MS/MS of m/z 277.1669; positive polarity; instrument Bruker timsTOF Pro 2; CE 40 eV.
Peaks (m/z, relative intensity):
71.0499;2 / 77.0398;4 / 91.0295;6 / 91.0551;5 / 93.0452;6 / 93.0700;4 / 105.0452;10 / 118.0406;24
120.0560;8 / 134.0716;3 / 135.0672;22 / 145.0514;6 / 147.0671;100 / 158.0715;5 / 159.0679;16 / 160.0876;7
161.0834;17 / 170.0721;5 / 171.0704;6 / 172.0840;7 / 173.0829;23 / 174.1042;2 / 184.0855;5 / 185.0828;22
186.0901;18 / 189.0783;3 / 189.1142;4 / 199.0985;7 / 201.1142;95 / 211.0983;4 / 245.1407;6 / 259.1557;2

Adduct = [M+H]+
Candidate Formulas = C13H25ClN2O2 (-3.0 ppm), C14H20N4O2 (+3.6 ppm), C9H20F4N4O (+8.3 ppm), C9H18F2N8 (-9.5 ppm); 10 CHNOPSFCl formulas within 10 ppm
Formula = C14H20N4O2
Groups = methoxy; nitrile; morpholine; pyrimidine
Smiles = c1(N2CC(COC)OC(C)(C)C2)nc(C)cc(C#N)n1
